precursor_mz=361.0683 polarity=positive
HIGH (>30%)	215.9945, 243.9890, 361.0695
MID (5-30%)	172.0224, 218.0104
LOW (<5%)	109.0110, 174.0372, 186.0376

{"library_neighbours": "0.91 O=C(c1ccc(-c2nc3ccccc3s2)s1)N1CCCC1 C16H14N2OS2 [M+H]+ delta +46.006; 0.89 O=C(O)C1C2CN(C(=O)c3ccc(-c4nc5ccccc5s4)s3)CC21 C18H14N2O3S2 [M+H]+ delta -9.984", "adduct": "[M+H]+", "candidate_formulas": "C17H16N2O3S2 (+2.2 ppm), C11H19Cl2FN4O2S (+5.7 ppm), C10H18F5O4PS (+7.4 ppm), C14H18ClFN4S2 (-9.8 ppm); 150 CHNOPSFCl formulas within 10 ppm", "formula": "C17H16N2O3S2", "smiles": "C1(CNC(=O)c2ccc(-c3nc4ccccc4s3)s2)COCCO1", "instrument": "Bruker timsTOF Pro 2", "collision_energy": "stepped 20/40/60 eV", "ccs": "191.4"}
